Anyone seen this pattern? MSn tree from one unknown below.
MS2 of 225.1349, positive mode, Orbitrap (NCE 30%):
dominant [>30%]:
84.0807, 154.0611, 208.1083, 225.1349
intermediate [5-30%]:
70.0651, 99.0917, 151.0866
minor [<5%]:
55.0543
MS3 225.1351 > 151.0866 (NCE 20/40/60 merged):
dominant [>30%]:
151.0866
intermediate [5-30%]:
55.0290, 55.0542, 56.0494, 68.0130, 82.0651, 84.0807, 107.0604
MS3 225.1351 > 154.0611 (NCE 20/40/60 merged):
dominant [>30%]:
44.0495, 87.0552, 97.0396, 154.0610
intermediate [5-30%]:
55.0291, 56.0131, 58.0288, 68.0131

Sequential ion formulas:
C10H17N4O2+ -(C4H9N)-> C6H8N3O2+
Determine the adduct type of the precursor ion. [M+H]+. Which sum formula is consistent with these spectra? C10H16N4O2. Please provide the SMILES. Cn1c(=O)cc(N2CCC(N)CC2)[nH]c1=O.
